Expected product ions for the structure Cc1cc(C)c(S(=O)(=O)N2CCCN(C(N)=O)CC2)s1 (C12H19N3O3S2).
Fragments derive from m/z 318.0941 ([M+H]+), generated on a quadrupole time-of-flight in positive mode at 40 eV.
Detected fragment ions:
ms2 = [
    (77.040, 4.9),
    (78.047, 2.2),
    (98.084, 2.4, "C5H10N2+"),
    (99.027, 14.1, "C5H7S+"),
    (99.092, 3.1, "C5H11N2+"),
    (111.027, 33.7, "C6H7S+"),
    (126.080, 3.1, "C6H10N2O+"),
    (127.022, 51.8),
    (139.022, 100.0),
    (163.054, 6.0, "C5H11N2O2S+"),
    (174.989, 81.6, "C6H7O2S2+")
]
Collision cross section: 166.3
